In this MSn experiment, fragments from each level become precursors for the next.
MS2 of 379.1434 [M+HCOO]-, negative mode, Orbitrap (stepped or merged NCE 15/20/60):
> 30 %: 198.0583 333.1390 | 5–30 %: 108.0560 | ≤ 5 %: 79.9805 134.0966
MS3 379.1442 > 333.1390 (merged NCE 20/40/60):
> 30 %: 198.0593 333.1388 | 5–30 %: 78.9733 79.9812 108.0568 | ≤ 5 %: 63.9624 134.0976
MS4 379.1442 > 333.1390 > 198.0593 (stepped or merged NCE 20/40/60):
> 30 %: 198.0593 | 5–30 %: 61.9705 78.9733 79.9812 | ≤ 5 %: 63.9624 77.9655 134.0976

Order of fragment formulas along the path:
C17H23N4O4S- -(CH2O2)-> C16H21N4O2S- -(C7H9N3)-> C9H12NO2S-
Best-fit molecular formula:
C16H22N4O2S
What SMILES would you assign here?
Cc1ccc(NCCNS(=O)(=O)c2cc(C)c(C)cc2C)nn1
